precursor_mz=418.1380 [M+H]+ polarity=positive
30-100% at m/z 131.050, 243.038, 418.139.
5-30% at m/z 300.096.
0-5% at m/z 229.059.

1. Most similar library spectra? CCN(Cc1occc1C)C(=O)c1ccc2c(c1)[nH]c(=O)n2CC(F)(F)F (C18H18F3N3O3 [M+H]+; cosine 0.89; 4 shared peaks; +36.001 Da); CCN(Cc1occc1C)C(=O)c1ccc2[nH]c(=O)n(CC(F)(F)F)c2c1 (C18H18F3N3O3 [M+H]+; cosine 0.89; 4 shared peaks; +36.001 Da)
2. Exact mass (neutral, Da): 417.1300
3. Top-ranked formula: C21H18F3N3O3
4. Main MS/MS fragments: 300.096 C13H13F3N3O2+, 243.038 C10H6F3N2O2+
5. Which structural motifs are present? amide, benzene ring, furan, imidazole, trifluoromethyl
6. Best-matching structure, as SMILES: CCN(Cc1cc2ccccc2o1)C(=O)c1ccc2[nH]c(=O)n(CC(F)(F)F)c2c1
7. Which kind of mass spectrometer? Bruker timsTOF Pro 2
8. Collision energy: 20 eV
9. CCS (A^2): 194.2
